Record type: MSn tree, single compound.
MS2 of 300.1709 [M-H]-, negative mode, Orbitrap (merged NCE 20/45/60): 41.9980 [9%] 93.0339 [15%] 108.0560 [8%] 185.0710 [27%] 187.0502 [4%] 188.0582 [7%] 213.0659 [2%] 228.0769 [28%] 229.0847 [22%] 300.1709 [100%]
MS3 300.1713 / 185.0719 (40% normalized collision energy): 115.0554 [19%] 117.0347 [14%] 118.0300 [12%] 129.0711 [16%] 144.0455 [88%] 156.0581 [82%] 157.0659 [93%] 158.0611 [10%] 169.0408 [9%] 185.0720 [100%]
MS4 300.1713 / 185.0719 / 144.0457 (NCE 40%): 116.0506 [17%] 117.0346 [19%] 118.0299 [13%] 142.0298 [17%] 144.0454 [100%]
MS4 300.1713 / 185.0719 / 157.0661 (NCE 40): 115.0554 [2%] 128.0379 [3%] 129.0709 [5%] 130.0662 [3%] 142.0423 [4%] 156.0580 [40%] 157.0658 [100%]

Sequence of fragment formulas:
C17H22N3O2-, minus C6H13NO gives C11H9N2O-, minus C2H3N gives C9H6NO-
C17H22N3O2-, minus C6H13NO gives C11H9N2O-, minus N2 gives C11H9O-
Formula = C17H23N3O2
Smiles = CCCCCOc1ccc(C(=O)Nc2cc(C)nn2C)cc1
